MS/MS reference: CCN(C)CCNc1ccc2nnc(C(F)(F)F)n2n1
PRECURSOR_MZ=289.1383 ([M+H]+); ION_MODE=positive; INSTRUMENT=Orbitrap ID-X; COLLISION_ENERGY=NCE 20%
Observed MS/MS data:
     Product m/z    Abundance [%]
=================================
        289.1383              100
        230.0648               64
         86.0964               17
         60.0808               15
        212.0743                3
